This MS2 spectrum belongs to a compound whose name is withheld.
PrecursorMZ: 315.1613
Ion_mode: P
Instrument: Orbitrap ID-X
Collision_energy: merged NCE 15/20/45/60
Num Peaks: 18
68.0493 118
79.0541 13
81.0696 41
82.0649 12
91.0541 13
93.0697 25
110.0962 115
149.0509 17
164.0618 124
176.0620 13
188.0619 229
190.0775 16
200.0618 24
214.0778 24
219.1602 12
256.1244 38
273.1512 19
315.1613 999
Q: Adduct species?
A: [M+H]+
Q: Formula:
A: C17H19FN4O
Q: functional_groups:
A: amide, aniline nitrogen, benzene ring, pyrrolidine, pyrimidine, aryl fluoride
Q: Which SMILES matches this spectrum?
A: CC(=O)N1CC2CC(C)N(c3ncnc4cc(F)ccc34)C2C1
